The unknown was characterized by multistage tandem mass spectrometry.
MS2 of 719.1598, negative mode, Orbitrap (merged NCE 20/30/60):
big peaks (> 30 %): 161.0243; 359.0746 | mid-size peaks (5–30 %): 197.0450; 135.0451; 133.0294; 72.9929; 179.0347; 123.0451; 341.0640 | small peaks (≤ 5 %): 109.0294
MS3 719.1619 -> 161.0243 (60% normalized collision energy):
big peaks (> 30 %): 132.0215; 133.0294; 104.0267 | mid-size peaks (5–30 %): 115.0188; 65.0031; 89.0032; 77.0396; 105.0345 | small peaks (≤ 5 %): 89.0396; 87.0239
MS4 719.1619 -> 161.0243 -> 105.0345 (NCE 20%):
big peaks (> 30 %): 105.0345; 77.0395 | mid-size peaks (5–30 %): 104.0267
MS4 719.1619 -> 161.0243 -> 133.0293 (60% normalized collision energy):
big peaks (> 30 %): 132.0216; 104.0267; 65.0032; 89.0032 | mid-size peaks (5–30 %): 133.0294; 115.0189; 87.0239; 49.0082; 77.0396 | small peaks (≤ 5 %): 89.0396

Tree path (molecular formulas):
C36H31O16- -(C27H26O13)-> C9H5O3- -(C2O2)-> C7H5O-
C36H31O16- -(C27H26O13)-> C9H5O3- -(CO)-> C8H5O2-
Question: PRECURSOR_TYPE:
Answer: [M-H]-
Question: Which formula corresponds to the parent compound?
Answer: C36H32O16
Question: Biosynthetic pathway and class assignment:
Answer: Shikimates and Phenylpropanoids; Lignans
Question: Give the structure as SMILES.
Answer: O=C(O)C(Cc1ccc(O)c(O)c1)OC(=O)C1C(C(=O)OC(Cc2ccc(O)c(O)c2)C(=O)O)C(c2ccc(O)c(O)c2)C1c1ccc(O)c(O)c1
Question: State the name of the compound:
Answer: Sagerinic acid
Question: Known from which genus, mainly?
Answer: Salvia
